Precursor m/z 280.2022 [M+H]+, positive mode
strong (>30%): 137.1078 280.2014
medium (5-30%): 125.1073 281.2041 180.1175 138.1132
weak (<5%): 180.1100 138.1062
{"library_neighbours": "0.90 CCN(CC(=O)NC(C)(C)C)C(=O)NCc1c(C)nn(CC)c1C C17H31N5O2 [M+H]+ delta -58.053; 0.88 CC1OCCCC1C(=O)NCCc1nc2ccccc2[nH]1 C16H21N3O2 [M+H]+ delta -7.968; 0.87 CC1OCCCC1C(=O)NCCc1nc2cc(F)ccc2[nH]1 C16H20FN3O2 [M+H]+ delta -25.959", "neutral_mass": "279.1947", "candidate_formulas": "C15H25N3O2 (+0.9 ppm), C8H25N9S (-1.6 ppm), C13H30NO3P (-5.0 ppm), C13H24F3N3 (+9.6 ppm); 8 CHNOPSFCl formulas within 10 ppm", "formula": "C15H25N3O2", "fragments": "137.1078 C8H13N2+; 125.1073 C7H13N2+", "smiles": "C(=O)(NCc1c(C)nn(CC)c1C)C(C)(O)C1CCC1", "name": "2-cyclobutyl-N-[(1-ethyl-3,5-dimethyl-1H-pyrazol-4-yl)methyl]-2-hydroxypropanamide", "instrument": "Bruker timsTOF Pro 2", "collision_energy": "20 eV", "ccs": "168.4"}
